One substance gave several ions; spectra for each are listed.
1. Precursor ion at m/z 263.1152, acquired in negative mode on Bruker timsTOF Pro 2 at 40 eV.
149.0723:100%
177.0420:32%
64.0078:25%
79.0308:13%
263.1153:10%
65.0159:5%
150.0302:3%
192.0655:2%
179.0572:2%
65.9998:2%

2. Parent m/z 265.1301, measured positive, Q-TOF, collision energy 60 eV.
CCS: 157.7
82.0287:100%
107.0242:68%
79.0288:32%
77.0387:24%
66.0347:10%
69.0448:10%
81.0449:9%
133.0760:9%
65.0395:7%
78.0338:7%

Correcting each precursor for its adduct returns 264.1225 from 263.1152 as [M-H]-, 264.1228 from 265.1301 as [M+H]+.
Question: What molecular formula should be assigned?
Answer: C12H16N4O3
Question: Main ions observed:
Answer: from the [M-H]- precursor, 177.0420 C7H5N4O2-
Question: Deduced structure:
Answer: Cn1c(NCC2CCOC2)c(C#N)c(=O)n(C)c1=O
